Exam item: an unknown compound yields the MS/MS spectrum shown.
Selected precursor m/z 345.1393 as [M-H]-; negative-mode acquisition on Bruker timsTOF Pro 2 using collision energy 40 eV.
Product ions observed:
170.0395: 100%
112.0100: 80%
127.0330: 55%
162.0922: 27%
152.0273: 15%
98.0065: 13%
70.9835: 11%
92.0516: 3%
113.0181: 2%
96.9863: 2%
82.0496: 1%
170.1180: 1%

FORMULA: C17H22N4O2S
SMILES: CCCC(=O)Nc1ccc(CNC(=O)c2c(C)nsc2NC)cc1
